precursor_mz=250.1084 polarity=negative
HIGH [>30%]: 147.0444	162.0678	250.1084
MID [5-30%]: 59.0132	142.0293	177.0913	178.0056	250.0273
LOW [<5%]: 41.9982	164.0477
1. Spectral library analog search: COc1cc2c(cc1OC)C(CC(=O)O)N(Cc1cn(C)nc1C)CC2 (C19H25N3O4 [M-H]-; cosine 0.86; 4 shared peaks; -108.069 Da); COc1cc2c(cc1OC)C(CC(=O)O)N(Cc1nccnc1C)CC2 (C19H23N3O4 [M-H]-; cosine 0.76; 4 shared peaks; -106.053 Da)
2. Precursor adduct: [M-H]-
3. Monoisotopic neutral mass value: 251.1158
4. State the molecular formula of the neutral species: C13H17NO4
5. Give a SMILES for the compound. COc1cc2c(cc1OC)C(CC(=O)O)NCC2
6. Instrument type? Orbitrap ID-X
7. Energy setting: stepped or merged NCE 20/30/60
